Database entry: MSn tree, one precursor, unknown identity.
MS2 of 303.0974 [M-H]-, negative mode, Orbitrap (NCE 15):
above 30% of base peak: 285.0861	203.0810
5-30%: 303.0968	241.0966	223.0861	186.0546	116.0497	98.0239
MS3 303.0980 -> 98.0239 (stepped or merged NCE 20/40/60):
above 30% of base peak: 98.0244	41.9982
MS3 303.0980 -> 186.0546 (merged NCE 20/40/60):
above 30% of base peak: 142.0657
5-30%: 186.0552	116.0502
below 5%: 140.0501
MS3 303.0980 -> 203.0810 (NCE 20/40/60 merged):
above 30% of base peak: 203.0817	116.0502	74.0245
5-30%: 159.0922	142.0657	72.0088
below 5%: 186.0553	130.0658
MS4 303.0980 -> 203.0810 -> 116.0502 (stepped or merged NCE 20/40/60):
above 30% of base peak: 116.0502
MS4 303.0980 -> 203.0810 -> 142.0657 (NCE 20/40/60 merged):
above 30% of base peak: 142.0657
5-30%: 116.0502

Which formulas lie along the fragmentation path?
C15H15N2O5- -(C11H11NO3)-> C4H4NO2-
C15H15N2O5- -(C4H7NO3)-> C11H8NO2-
C15H15N2O5- -(C4H4O3)-> C11H11N2O2- -(C3H5NO2)-> C8H6N-
C15H15N2O5- -(C4H4O3)-> C11H11N2O2- -(CH3NO2)-> C10H8N-
Q: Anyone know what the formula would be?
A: C15H16N2O5
Q: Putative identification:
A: N-(3-carboxypropanoyl)tryptophan
Q: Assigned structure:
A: O=C(O)CCC(=O)NC(Cc1c[nH]c2ccccc12)C(=O)O
Q: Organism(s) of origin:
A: Glycine max
